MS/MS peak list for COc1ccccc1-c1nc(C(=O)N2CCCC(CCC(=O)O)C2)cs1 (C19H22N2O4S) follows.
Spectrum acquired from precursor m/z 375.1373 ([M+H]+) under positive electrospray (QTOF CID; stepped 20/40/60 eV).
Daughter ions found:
<mz>218.028 375.138 190.033 175.009 146.061 203.004 236.039 137.006</mz>
<relInt>100 83 15 7 6 5 5 5</relInt>
Collision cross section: 187.2
